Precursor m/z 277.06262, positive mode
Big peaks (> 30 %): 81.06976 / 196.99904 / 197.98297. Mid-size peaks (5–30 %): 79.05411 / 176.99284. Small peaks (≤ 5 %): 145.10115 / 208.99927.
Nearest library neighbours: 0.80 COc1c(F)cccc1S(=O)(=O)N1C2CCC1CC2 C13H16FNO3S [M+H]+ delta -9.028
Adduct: [M+H-H2O]+
Which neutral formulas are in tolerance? C8H14F4N2O3S (-0.7 ppm), C7H17Cl2FN4O3 (-0.9 ppm), C10H18ClF3O2S (-3.1 ppm), C11H13F3N2O2S (+3.1 ppm), C16H11ClN4 (-4.5 ppm); 28 CHNOPSFCl formulas within 5 ppm
Give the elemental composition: C11H13F3N2O2S
Top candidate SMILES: O=C(NCC1(O)CCCC1)c1ncsc1C(F)(F)F
Which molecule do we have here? N-[(1-hydroxycyclopentyl)methyl]-5-(trifluoromethyl)-1,3-thiazole-4-carboxamide
Instrument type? Orbitrap ID-X
Which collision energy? 30% (normalized)
